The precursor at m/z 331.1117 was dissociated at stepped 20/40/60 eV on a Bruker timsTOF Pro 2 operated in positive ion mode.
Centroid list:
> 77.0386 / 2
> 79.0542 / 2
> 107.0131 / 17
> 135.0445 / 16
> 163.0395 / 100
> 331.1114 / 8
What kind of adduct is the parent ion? [M+H]+
What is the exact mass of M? 330.1038
Precursor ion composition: C17H19N2O3S+
Peak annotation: 163.0395 C9H7O3+, 135.0445 C8H7O2+, 107.0131 C6H3O2+
Note: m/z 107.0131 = C6H3O2+
Going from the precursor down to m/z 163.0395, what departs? C8H12N2S
Neutral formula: C17H18N2O3S
What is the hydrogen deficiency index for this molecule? 10
Can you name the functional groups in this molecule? amide, benzene ring, piperidine, thiazole
Propose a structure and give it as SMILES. c1cnc(C2CCCCN2C(=O)c2ccc3c(c2)OCCO3)s1
Library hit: 1-(2,3-dihydro-1,4-benzodioxine-6-carbonyl)-2-(1,3-thiazol-2-yl)piperidine
